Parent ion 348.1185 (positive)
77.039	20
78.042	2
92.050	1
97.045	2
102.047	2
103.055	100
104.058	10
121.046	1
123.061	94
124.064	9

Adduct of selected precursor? [M+H]+
Molecular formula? C17H18FN3O2S
What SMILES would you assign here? c1cc(CCN(C)CC2=Nc3ccccc3S(=O)(=O)N2)ccc1F
Which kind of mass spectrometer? Bruker timsTOF Pro 2
Which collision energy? 60 eV
Collision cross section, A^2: 177.1
